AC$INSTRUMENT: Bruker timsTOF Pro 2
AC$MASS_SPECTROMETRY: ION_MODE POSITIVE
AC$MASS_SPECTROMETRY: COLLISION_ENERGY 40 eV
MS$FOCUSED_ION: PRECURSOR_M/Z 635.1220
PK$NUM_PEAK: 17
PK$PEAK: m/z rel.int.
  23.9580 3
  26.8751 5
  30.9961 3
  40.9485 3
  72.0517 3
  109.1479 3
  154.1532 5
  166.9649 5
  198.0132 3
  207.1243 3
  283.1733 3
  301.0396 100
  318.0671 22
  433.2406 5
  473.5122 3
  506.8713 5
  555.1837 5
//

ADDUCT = [2M+H]+
NEUTRAL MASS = 317.0567
FORMULA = C15H12ClN3O3
